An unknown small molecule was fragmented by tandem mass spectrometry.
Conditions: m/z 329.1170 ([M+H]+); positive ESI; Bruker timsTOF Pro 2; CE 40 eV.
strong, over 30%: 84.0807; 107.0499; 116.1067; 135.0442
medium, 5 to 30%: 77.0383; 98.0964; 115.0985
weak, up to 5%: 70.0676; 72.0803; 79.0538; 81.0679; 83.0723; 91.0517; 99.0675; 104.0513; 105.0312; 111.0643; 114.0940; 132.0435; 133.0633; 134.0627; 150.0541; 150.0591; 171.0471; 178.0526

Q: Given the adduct [M+H]+, what is the neutral mass? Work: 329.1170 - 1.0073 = 328.1097 Da.
Elemental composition C14H20N2O5S (+1.3 ppm, RDBE 6), picked from 66 formulas within 10 ppm.
Identify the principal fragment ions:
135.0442 C8H7O2+, loss of C6H14N2O3S
116.1067 C6H14NO+, loss of C8H7NO4S
115.0985 C6H13NO+, loss of C8H8NO4S
107.0499 C7H7O+, loss of C7H14N2O4S
84.0807 C5H10N+, loss of C9H11NO5S
Fragments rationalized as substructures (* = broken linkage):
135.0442 *Cc1ccc(C(=O)O)cc1
116.1067 *N1CCOC(C)(C)C1
115.0985 *N1CCOC(C)(C)C1
107.0499 *C(=O)c1ccc(*)cc1
Final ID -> C(NS(=O)(=O)N1CCOC(C)(C)C1)c1ccc(C(=O)O)cc1 | C14H20N2O5S
